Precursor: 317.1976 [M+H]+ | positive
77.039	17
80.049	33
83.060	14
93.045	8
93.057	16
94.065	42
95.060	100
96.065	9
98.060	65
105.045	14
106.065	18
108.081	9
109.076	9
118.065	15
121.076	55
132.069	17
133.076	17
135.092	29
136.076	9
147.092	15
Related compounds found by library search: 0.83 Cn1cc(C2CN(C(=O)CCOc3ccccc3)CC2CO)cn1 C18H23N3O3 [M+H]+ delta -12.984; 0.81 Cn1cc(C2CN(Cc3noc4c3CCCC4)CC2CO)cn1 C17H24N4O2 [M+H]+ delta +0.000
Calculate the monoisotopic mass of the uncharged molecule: 316.1899
Which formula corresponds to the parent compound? C17H24N4O2
What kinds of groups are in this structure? amide, alcohol, pyrrolidine, pyrazole
Elucidated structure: Cn1cc(C2CN(C(=O)CCCn3cccc3)CC2CO)cn1
Instrument: Bruker timsTOF Pro 2
Which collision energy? 60 eV
CCS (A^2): 176.1
